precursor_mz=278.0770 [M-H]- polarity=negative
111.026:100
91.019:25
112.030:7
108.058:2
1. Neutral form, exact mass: 279.0842
2. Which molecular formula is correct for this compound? C13H14FN3OS
3. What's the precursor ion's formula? C13H13FN3OS-
4. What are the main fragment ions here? 111.026 C6H4FO-; 91.019 C6H3O-
5. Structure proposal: c1(F)ccccc1OCCSc1nnc(C2CC2)[nH]1
6. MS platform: Bruker timsTOF Pro 2
7. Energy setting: 60 eV
8. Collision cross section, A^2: 164.1
